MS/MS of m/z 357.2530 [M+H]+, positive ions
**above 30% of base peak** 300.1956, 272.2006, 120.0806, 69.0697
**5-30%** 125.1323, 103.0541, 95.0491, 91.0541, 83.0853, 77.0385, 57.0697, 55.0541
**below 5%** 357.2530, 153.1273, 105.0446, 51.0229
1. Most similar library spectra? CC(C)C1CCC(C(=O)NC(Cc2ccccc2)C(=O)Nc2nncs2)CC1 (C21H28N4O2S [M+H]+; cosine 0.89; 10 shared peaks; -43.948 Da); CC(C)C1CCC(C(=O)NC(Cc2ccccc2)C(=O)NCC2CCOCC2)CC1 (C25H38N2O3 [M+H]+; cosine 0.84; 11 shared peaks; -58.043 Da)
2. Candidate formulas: C22H32N2O2 (-1.8 ppm), C15H29FN8O (+2.5 ppm), C14H34ClFN6O (-2.6 ppm); 10 CHNOPSFCl formulas within 5 ppm
3. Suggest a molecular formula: C22H32N2O2
4. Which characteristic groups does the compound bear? amide; benzene ring
5. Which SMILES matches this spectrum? c1cccc(CC(NC(=O)C2CCC(C(C)C)CC2)C(=O)NC2CC2)c1
6. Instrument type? Orbitrap ID-X, MSn scans merged into one pseudo-MS2
7. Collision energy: stepped or merged NCE 15/20/40/60
